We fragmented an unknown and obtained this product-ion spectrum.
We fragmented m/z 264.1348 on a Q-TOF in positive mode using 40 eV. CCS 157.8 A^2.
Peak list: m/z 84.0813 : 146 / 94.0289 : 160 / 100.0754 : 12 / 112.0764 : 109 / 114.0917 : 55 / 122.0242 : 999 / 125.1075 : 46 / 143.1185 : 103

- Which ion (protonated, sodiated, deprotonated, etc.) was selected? [M+H]+
- Molecular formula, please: C13H17N3O3
- Structure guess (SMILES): CNC(=O)C1CCCN(C(=O)c2ccc(O)nc2)C1
